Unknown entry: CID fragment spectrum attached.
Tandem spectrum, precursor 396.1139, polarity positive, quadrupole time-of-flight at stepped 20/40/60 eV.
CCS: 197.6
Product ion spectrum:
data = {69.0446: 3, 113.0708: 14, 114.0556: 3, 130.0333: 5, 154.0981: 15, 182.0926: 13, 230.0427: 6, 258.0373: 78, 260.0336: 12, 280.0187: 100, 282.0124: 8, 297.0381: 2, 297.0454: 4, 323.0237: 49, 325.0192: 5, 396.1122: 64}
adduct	[M+Na]+
formula	C14H23N5O3S2
smiles	CC(Sc1nnc(N2CCOCC2)s1)C(=O)NC(=O)NC(C)(C)C
